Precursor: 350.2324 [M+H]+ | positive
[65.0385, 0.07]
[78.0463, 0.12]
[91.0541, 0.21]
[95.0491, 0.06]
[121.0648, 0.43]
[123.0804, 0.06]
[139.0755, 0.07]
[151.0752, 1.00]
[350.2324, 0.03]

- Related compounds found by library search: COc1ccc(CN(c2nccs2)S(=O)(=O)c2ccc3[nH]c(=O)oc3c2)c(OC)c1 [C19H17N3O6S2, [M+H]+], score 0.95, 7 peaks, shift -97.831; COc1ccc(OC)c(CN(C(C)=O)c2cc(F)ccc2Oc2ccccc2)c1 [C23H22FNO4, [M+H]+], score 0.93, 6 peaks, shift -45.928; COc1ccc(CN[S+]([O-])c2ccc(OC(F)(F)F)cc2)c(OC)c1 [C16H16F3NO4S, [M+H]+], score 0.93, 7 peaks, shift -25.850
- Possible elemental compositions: C20H31NO4 (-0.5 ppm), C13H31N7O2S (-2.5 ppm), C13H28F5N5 (-3.9 ppm); 10 CHNOPSFCl formulas within 5 ppm
- State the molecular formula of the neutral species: C20H31NO4
- Precursor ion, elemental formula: C20H32NO4+
- MS2 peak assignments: 151.0752 C9H11O2+; 121.0648 C8H9O+; 91.0541 C7H7+
- Structural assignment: COc1ccc(OC)c(CN(CCO)C(=O)CC2CCCCCC2)c1
- MS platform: Orbitrap ID-X, MSn scans merged into one pseudo-MS2
- CE: NCE 15/20/40/60 merged
